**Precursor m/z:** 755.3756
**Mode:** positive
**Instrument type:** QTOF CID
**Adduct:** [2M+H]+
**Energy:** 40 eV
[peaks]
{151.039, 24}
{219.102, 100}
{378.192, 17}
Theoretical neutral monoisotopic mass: 377.1838
Elemental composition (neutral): C20H27NO6
State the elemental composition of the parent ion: C40H55N2O12+
Annotate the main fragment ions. 378.192 C20H28NO6+, 219.102 C13H15O3+, 151.039 C8H7O3+
What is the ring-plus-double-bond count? 8
Molecular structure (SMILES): COc1cc(C(=O)N(CC(=O)O)C2CCOCC2)ccc1OC1CCCC1
